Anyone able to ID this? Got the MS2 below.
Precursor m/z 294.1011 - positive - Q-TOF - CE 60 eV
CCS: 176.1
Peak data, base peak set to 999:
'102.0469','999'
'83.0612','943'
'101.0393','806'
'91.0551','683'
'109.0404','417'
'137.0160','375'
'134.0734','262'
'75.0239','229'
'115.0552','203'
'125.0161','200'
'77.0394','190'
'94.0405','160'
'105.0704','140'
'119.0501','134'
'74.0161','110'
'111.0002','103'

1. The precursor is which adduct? [M+H]+
2. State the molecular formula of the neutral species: C14H16ClN3O2
3. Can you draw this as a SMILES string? COCC(NC(=O)c1ccnn1C)c1ccc(Cl)cc1
